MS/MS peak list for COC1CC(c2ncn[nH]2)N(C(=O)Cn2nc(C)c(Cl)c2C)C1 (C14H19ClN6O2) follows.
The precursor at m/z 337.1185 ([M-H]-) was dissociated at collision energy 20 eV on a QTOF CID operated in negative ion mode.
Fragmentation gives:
(129.023,20) C5H6ClN2-; (135.067,76) C6H7N4-; (167.094,1000) C7H11N4O-; (305.092,89) C13H14ClN6O-; (337.118,831) C14H18ClN6O2-
Collision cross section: 193.0
